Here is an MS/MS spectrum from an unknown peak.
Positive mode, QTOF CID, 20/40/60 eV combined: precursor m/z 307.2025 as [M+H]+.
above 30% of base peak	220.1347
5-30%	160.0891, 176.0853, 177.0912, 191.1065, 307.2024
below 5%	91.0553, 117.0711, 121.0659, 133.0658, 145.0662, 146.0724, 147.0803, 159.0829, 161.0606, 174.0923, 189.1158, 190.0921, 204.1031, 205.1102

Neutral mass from [M+H]+: 307.2025 - 1.0073 = 306.1952 Da.
10 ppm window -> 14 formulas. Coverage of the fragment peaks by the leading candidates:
C17H26N2O3 +2.9 ppm, 98%
C12H27ClN6O +5.7 ppm, 82%
C10H23FN8O2 +7.9 ppm, 93%
Formula C17H26N2O3 matches the most product ion signal (+2.9 ppm, 6 rings plus double bonds).
The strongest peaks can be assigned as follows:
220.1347 C13H18NO2+, loss of C4H9NO
191.1065 C12H15O2+, loss of C5H12N2O
177.0912 C11H13O2+, loss of C6H14N2O
176.0853 C11H12O2+, loss of C6H15N2O
160.0891 C11H12O+, loss of C6H15N2O2
The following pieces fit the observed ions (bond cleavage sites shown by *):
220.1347 *CN1CCc2cc(OC)c(OC)cc2CC1
191.1065 *CCc1cc(OC)c(OC)cc1CC*
Record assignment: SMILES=CCNC(=O)CCN1CCc2cc(OC)c(OC)cc2CC1; formula=C17H26N2O3
